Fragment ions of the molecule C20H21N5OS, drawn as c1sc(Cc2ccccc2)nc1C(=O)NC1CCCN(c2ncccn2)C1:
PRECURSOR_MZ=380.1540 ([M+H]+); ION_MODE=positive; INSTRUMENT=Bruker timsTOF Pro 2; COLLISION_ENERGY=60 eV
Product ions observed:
134.0720 <100> (C7H8N3+) | 108.0564 <50> (C5H6N3+) | 162.1033 <44> (C9H12N3+) |
79.0297 <12> (C4H3N2+) | 134.0189 <9> | 202.0326 <8> (C11H8NOS+) |
96.0563 <7> (C4H6N3+) | 106.0405 <6> (C5H4N3+)
